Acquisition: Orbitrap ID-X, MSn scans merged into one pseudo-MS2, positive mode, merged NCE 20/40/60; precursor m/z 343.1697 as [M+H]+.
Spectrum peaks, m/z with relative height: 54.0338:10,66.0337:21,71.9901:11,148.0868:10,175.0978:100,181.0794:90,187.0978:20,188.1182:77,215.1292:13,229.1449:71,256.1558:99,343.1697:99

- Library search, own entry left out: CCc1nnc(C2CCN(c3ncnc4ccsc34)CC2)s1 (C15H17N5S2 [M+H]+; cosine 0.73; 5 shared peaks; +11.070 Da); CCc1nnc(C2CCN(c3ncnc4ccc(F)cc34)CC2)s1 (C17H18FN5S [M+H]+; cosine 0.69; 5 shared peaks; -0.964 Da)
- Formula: C17H22N6S
- Proposed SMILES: CCc1nnc(C2CCN(c3cc(C)nc4cc(C)nn34)CC2)s1
